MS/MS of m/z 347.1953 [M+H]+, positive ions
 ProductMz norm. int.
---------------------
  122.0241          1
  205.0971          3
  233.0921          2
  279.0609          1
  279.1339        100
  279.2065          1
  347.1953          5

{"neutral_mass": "346.1893", "formula": "C19H26N2O4", "fragments": "279.1339 C14H19N2O4+; 205.0971 C11H13N2O2+", "smiles": "CCOC(=O)C1CCN(C(=O)c2ccnc(OC3CCCC3)c2)CC1", "instrument": "Orbitrap ID-X", "collision_energy": "20% (normalized)"}
